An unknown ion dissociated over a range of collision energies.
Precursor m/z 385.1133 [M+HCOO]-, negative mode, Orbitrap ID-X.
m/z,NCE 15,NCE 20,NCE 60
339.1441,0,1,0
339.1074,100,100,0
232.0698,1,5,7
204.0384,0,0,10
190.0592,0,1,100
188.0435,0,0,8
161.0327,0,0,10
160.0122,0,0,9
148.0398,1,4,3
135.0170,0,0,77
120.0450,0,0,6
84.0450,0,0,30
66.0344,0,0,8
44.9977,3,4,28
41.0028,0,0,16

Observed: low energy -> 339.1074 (C15H14F3N4O2-) base peak; high energy -> 190.0592 (C7H7F3N3-) base peak.
{"formula": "C15H15F3N4O2", "smiles": "O=C(CCc1ccc(=O)[nH]c1)N1CCn2nc(C(F)(F)F)cc2C1"}
